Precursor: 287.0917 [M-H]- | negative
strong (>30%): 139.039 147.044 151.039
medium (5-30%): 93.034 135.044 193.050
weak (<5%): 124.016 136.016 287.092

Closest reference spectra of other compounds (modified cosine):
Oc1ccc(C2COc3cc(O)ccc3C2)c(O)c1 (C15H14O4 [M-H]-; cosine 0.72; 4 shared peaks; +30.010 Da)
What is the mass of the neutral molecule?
288.0998
Molecular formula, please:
C16H16O5
Which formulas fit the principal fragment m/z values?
151.039 C8H7O3-, 147.044 C9H7O2-, 139.039 C7H7O3-, 135.044 C8H7O2-, 93.034 C6H5O-
How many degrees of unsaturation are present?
9
Structural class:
Phenylpropanoids and polyketides / Linear 1,3-diarylpropanoids
Biosynthetic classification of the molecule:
Shikimates and Phenylpropanoids / Flavonoids / Chalcones
Known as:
Loureirin D
Annotated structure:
COc1cc(O)cc(O)c1CCC(=O)c1ccc(O)cc1
List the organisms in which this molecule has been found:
Dracaena cochinchinensis
MS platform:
Orbitrap ID-X
Energy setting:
NCE 30%
